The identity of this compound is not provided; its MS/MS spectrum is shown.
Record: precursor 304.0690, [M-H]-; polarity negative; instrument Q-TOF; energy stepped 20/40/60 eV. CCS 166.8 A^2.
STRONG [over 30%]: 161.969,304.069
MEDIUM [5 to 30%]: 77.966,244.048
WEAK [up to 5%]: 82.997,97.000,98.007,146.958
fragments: 244.048 C10H14NO2S2-, 161.969 C4H4NO2S2-, 77.966 NO2S-
formula: C12H19NO4S2
rdbe: 4
groups: carboxylic acid, sulfonamide, thiophene
smiles: CC(C)(C)CC(CC(=O)O)NS(=O)(=O)c1ccsc1
